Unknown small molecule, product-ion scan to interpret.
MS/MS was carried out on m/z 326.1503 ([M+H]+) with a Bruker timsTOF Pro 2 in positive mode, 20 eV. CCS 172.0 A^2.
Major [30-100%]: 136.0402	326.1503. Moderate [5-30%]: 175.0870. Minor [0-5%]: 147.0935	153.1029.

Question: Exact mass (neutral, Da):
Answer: 325.1426
Question: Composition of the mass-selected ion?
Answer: C18H20N3O3+
Question: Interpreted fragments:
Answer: 175.0870 C10H11N2O+, 153.1029 C8H13N2O+, 136.0402 C7H6NO2+
Question: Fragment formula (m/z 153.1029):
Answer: C8H13N2O+
Question: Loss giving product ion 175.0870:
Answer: C8H9NO2
Question: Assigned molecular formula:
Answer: C18H19N3O3
Question: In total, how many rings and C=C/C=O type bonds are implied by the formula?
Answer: 11
Question: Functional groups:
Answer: amide; benzene ring; pyridine
Question: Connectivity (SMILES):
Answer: CC(=O)N1CCCN(C(=O)c2ccc(=O)n(C)c2)c2ccccc21
Question: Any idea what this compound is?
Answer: 5-(5-acetyl-2,3,4,5-tetrahydro-1H-1,5-benzodiazepine-1-carbonyl)-1-methyl-1,2-dihydropyridin-2-one
